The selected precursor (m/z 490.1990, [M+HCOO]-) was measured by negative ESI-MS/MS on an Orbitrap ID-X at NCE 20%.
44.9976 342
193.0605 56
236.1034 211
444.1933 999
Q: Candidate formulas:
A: C20H41Cl2NOS2 (+0.3 ppm), C26H27N3O4 (+1.4 ppm), C24H24FN7O (-4.1 ppm), C15H35N5O6S2 (-4.7 ppm), C21H33FNO6P (-4.8 ppm); 73 CHNOPSFCl formulas within 5 ppm
Q: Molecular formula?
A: C26H27N3O4
Q: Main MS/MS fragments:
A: 444.1933 C26H26N3O4-; 236.1034 C11H14N3O3-
Q: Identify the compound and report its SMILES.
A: c1cccc(C(CC(=O)NCCN2CCn3cc(OC)c(=O)cc3C2=O)c2ccccc2)c1
